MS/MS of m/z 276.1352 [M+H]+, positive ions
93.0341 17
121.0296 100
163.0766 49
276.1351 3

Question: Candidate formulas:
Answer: C14H17N3O3 (+3.4 ppm), C8H19F2N3O5 (-4.9 ppm), C9H17F4N3O2 (+8.1 ppm); 18 CHNOPSFCl formulas within 10 ppm
Question: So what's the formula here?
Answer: C14H17N3O3
Question: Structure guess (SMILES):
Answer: CCc1nonc1NC(=O)c1ccc(OC(C)C)cc1
Question: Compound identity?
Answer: N-(4-ethyl-1,2,5-oxadiazol-3-yl)-4-(propan-2-yloxy)benzamide
Question: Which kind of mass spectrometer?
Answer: Bruker timsTOF Pro 2
Question: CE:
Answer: stepped 20/40/60 eV
Question: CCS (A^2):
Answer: 166.6
